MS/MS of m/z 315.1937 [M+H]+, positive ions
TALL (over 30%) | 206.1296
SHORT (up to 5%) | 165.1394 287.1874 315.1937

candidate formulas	C8H24ClFN10 (+2.0 ppm), C16H22N6O (+2.9 ppm), C15H29F3OS (-8.6 ppm), C10H27ClN6O3 (+9.9 ppm); 23 CHNOPSFCl formulas within 10 ppm
formula	C16H22N6O
precursor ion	C16H23N6O+
fragments	206.1296 C11H16N3O+
smiles	Cn1ccc(CC(=O)N2CCCC2Cn2cc(C3CC3)nn2)n1
instrument	Bruker timsTOF Pro 2
collision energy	20 eV
ccs	170.9
